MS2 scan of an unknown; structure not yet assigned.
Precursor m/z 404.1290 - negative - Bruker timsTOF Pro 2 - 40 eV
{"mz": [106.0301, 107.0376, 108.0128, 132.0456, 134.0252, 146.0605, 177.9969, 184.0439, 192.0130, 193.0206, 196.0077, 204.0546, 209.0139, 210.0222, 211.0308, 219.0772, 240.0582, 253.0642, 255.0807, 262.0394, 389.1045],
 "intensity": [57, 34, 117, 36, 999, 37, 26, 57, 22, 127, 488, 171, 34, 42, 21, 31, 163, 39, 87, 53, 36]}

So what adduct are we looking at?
[M-H]-
State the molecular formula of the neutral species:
C19H23N3O5S
Putative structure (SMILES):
COc1ccc(NC(=O)CN(C)C(=O)c2cccc(S(=O)(=O)N(C)C)c2)cc1
Name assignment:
2-{1-[3-(dimethylsulfamoyl)phenyl]-N-methylformamido}-N-(4-methoxyphenyl)acetamide
